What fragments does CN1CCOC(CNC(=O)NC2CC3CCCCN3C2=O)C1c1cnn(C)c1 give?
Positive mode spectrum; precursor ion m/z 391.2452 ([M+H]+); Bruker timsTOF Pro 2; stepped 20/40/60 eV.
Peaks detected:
m/z 391.246 | height 100 | ion C19H31N6O3+
m/z 181.098 | height 72 | ion C9H13N2O2+
m/z 155.118 | height 55 | ion C8H15N2O+
m/z 237.135 | height 54 | ion C11H17N4O2+
m/z 194.129 | height 38 | ion C10H16N3O+
m/z 182.129 | height 32 | ion C9H16N3O+
m/z 84.081 | height 31 | ion C5H10N+
m/z 95.060 | height 27 | ion C5H7N2+
CCS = 194.9
